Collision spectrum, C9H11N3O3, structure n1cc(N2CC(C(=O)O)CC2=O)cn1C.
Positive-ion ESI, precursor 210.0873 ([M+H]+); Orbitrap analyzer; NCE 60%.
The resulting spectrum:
strong (>30%): 42.0337 80.0491 83.0600 110.0709
medium (5-30%): 44.0493 68.0491 69.0444 96.0553
